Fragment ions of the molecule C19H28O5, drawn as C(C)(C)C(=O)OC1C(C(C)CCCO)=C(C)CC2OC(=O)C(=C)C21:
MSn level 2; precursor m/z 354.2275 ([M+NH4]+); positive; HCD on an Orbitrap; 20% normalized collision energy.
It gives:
175.076 [27] = C11H11O2+ / 185.133 [100] = C14H17+ / 189.091 [10] = C12H13O2+ / 195.117 [15] = C15H15+ / 203.143 [24] = C14H19O+ / 213.128 [28] = C15H17O+ / 231.139 [79] = C15H19O2+ / 249.149 [18] = C15H21O3+.
